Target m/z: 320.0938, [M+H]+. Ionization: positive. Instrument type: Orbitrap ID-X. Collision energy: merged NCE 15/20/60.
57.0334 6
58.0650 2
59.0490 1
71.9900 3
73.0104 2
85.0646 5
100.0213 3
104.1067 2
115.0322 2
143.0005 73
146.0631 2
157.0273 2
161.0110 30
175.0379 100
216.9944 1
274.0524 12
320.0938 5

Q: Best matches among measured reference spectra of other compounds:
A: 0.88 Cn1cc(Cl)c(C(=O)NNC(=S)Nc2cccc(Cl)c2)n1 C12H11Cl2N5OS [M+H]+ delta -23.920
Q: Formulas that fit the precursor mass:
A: C9H20ClFN3O4P (+0.4 ppm), C11H18ClN5O2S (-1.4 ppm), C8H18FN3O7S (+4.9 ppm); 32 CHNOPSFCl formulas within 5 ppm
Q: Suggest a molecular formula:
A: C11H18ClN5O2S
Q: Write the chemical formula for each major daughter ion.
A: 274.0524 C9H13ClN5OS+, 175.0379 C5H8ClN4O+, 143.0005 C5H4ClN2O+, 85.0646 C5H9O+, 71.9900 C2H2NS+, 57.0334 C3H5O+
Q: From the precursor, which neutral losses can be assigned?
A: C2H6O (ethanol) to 274.0524
Q: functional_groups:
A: amide, pyrazole, aryl chloride
Q: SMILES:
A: CCOCCCNC(=S)NNC(=O)c1nn(C)cc1Cl
